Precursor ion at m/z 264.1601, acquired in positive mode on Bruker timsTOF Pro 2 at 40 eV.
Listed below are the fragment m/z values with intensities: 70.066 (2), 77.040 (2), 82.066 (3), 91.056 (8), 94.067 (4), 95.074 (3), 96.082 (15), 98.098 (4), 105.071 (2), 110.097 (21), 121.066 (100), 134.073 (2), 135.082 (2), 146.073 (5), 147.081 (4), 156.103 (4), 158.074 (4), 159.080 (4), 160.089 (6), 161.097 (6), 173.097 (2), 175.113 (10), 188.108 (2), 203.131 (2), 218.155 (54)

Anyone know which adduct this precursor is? [M+H]+. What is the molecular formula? C15H21NO3. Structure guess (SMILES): COc1ccc(CC2CCN(CC(=O)O)CC2)cc1.
